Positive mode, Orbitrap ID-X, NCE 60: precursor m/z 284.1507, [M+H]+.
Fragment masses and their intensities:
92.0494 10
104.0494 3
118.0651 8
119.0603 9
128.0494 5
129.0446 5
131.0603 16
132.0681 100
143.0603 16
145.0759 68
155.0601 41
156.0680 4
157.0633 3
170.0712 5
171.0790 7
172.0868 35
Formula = C15H17N5O
Smiles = CC(C)c1noc(CNc2ccccc2-n2cccn2)n1
